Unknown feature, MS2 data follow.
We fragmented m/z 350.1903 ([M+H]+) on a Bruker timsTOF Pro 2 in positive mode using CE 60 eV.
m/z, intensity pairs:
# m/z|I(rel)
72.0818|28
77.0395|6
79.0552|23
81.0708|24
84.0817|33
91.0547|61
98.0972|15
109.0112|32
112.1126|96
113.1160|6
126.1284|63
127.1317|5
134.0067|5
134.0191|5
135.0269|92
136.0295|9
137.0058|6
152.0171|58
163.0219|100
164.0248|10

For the [M+H]+ case the neutral comes to 350.1903 - 1.0073 = 349.1830 Da.
Mass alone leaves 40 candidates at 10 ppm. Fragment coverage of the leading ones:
C18H27N3O2S +1.8 ppm, 78%
C10H23N9O5 +2.3 ppm, 64%
C11H24FN9OS +6.2 ppm, 65%
C14H23N9S +9.5 ppm, 54%
C23H27NS -9.7 ppm, 54%
Looks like C18H27N3O2S is the answer: fragments fit, +1.8 ppm, RDBE 7.
Sub-formulas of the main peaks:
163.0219 C9H7OS+, loss of C9H21N3O
135.0269 C8H7S+, loss of C10H21N3O2
126.1284 C8H16N+, loss of C10H12N2O2S
112.1126 C7H14N+, loss of C11H14N2O2S
91.0547 C7H7+, loss of C11H21N3O2S
Observed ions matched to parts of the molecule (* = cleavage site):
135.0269 *c1ccccc1SC(*)C
126.1284 *CC1CCCCN1CC
112.1126 *C1CCCCN1CC
It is 2-[(1-carbamoylethyl)sulfanyl]-N-[(1-ethylpiperidin-2-yl)methyl]benzamide, C18H27N3O2S; SMILES string CCN1CCCCC1CNC(=O)c1ccccc1SC(C)C(N)=O.
